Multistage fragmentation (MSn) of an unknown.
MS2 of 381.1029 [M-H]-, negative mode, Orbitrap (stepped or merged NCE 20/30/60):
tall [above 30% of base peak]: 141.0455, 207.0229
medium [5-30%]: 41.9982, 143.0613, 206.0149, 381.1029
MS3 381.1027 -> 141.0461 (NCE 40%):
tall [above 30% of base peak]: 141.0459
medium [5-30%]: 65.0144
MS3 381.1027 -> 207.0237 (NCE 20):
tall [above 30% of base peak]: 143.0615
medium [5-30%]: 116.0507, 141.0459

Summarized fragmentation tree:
C19H17N4O3S- -(C10H12N2O3S)-> C9H5N2-
C19H17N4O3S- -(C10H10N2O)-> C9H7N2O2S-
Q: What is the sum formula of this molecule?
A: C19H18N4O3S
Q: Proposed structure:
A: NC(=O)C1CCN(S(=O)(=O)c2cnn(-c3ccccc3)c2)c2ccccc21
